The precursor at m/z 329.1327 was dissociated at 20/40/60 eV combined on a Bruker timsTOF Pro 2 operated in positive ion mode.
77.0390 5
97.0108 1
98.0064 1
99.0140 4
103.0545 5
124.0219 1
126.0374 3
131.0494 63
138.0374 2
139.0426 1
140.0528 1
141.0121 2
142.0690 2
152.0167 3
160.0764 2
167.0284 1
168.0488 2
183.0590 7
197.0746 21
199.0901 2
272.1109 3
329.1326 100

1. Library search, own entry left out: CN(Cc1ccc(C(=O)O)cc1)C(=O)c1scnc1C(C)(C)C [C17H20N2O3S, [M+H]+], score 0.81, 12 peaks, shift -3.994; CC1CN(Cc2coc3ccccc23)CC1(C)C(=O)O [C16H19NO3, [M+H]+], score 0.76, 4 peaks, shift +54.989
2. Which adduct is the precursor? [M+H]+
3. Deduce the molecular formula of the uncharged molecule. C18H20N2O2S
4. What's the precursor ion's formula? C18H21N2O2S+
5. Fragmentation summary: 197.0746 C9H13N2OS+, 183.0590 C8H11N2OS+, 131.0494 C9H7O+, 126.0374 C6H8NS+, 103.0545 C8H7+, 77.0390 C6H5+
6. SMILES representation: CN(Cc1cc2ccccc2o1)C(=O)c1scnc1C(C)(C)C
